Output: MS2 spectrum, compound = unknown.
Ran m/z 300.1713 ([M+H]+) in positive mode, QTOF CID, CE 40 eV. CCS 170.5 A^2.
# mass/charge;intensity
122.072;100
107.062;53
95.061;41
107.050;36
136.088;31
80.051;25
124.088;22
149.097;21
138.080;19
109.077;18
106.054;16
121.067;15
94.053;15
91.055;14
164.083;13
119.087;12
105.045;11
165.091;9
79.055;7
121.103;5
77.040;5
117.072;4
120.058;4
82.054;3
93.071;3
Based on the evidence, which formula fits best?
C17H21N3O2
Identify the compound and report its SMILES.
c1cc(OCC(=O)N2CCc3[nH]ncc3C2)ccc1C(C)C
